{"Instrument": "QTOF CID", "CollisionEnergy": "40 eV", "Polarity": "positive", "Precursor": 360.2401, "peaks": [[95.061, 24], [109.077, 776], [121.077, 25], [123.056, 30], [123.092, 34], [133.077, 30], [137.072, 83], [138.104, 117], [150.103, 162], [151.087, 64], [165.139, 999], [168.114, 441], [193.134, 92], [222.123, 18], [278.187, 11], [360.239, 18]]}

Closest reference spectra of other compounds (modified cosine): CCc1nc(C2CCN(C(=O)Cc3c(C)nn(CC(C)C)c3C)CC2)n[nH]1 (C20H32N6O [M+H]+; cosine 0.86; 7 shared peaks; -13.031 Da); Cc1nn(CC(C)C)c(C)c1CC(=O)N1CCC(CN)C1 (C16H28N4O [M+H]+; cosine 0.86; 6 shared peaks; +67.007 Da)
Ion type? [M+H]+
Formula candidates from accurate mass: C14H32F3N5S (-0.6 ppm), C19H29N5O2 (+1.9 ppm), C24H29N3 (-9.3 ppm), C19H34FNO2S (+9.5 ppm); 20 CHNOPSFCl formulas within 10 ppm
Formula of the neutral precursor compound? C19H29N5O2
Predicted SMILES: Cc1nn(CC(C)C)c(C)c1CC(=O)NC1CCOC1c1cnn(C)c1
